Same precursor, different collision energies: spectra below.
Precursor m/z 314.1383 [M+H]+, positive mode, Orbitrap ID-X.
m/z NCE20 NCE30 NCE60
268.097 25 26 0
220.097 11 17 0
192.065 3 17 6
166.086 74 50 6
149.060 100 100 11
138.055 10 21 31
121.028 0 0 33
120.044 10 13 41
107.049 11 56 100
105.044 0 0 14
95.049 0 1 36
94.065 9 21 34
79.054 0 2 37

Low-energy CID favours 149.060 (C9H9O2+), whereas high-energy CID favours 107.049 (C7H7O+).
formula: C18H19NO4
smiles: CCOC(=O)c1cccc(NC(=O)CCOc2ccccc2)c1
